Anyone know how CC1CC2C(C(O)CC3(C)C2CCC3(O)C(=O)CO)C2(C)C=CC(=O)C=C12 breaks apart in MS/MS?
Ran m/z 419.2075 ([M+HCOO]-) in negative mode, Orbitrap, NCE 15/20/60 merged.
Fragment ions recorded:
# s > 30 %
343.190
# m 5–30 %
419.206,294.125,309.148,44.998,125.060,373.201
# w ≤ 5 %
159.045,186.068,135.081,201.091,341.174
